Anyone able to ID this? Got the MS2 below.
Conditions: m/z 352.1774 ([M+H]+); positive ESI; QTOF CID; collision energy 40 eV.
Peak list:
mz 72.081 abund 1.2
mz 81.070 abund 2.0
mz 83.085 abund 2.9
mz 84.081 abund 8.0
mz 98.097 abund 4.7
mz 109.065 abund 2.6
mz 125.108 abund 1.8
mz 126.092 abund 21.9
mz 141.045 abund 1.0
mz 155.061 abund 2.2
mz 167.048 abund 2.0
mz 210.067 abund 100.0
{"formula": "C19H21N5O2", "smiles": "Cc1cc(C(=O)NC2CCC(=O)NC2(C)C)nn1-c1cccc(C#N)c1", "name": "1-(3-cyanophenyl)-N-(2,2-dimethyl-6-oxopiperidin-3-yl)-5-methyl-1H-pyrazole-3-carboxamide"}
